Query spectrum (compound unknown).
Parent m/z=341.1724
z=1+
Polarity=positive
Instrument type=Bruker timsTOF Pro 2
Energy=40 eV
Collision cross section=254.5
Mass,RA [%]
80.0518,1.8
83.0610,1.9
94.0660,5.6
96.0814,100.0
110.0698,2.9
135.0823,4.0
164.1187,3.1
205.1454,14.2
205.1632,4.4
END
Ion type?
[M+H]+
Annotated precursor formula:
C17H21N6O2+
Formula:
C17H20N6O2
What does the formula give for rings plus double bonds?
11
Which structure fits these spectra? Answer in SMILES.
c1coc(-c2noc(CN3CCC(c4nnc5n4CCC5)CC3)n2)c1
